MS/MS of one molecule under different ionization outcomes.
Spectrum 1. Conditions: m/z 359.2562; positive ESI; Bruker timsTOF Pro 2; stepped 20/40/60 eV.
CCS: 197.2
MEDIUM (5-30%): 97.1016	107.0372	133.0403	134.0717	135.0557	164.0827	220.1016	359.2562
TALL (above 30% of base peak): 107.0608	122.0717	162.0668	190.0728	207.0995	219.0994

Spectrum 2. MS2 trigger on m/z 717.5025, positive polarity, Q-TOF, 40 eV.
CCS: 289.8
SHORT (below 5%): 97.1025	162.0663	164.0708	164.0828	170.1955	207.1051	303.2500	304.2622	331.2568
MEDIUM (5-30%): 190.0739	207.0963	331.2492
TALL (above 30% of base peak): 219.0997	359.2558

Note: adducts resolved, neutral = 358.2489 from 359.2562 as [M+H]+; 358.2476 from 717.5025 as [2M+H]+.
1. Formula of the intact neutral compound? C19H30N6O
2. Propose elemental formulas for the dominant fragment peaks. from the [2M+H]+ precursor, 359.2558 C19H31N6O+, 219.0997 C9H11N6O+, 190.0739 C8H8N5O+, 164.0828 C8H10N3O+, 162.0663 C8H8N3O+
3. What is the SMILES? Cc1c(C(=O)N2CCC(CC(C)(C)C)C2(C)C)nnn1-c1cnn(C)c1
